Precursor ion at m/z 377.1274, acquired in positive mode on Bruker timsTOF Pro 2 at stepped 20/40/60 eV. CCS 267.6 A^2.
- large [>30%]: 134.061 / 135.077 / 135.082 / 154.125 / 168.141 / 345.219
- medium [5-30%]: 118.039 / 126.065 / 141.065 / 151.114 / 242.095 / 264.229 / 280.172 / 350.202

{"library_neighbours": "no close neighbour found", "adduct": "[M+H]+", "formula": "C17H20N4O4S", "smiles": "O=C(NCC(=O)N1CCOCC1c1ncon1)c1cc2c(s1)CCCC2"}
